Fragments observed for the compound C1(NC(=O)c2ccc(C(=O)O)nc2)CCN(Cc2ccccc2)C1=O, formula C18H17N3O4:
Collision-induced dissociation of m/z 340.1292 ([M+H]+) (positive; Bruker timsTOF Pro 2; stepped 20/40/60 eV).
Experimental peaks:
high (over 30%)	91.055 127.055 154.066 182.061 211.087 237.103 294.124 296.140 322.119 340.130
mid (5 to 30%)	78.034 106.029 166.066 167.074 174.092 196.077 222.080 249.103 266.129
low (up to 5%)	150.019
CCS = 190.1
